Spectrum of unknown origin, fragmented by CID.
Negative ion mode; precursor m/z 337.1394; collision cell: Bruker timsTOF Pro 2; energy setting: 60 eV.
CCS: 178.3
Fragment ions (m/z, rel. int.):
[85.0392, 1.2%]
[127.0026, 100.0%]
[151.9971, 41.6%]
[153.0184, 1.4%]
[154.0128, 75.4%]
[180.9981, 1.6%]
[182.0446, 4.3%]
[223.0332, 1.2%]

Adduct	[M-H]-
Neutral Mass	338.1464
Precursor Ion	C17H22FN2O2S-
Fragments	182.0446 C9H9FNS-; 154.0128 C7H5FNS-; 151.9971 C7H3FNS-; 127.0026 C6H4FS-
Formula	C17H23FN2O2S
Rdbe	7
Groups	amide, alcohol, tertiary amine, thioether, benzene ring, aryl fluoride
Smiles	CN(CC(=O)NC1CCSc2c(F)cccc21)C1CCCC1O
